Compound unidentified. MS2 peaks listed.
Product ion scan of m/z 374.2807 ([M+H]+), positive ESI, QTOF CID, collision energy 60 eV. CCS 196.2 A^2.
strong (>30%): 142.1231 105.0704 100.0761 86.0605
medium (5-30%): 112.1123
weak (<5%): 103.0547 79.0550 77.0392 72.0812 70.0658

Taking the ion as [M+H]+, the neutral mass is 374.2807 - 1.0073 = 373.2734 Da.
15 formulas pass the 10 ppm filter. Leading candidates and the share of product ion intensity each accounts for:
C22H35N3O2 +1.3 ppm, 100%
C19H36FN3O3 -1.7 ppm, 77%
C20H40NO3P -3.1 ppm, 77%
C15H32FN9O +5.5 ppm, 98%
The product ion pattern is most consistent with C22H35N3O2 (mass error +1.3 ppm, RDBE 7).
Sub-formulas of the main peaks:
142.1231 C8H16NO+, loss of C14H20N2O
112.1123 C7H14N+, loss of C15H22N2O2
105.0704 C8H9+, loss of C14H27N3O2
103.0547 C8H7+, loss of C14H29N3O2
100.0761 C5H10NO+, loss of C17H26N2O; methylene-morpholinium
86.0605 C4H8NO+, loss of C18H28N2O
79.0550 C6H7+, loss of C16H29N3O2
77.0392 C6H5+, loss of C16H31N3O2; phenyl
70.0658 C4H8N+, loss of C18H28N2O2
Cleavage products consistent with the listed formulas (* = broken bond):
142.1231 *C1COCCN1CCCC
105.0704 *Cc1cccc(C)c1
103.0547 *Cc1cccc(C)c1
100.0761 *CN1CCOCC1*
Note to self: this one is CCCCN1CCOCC1C(=O)NC1CCN(Cc2cccc(C)c2)CC1, C22H35N3O2.
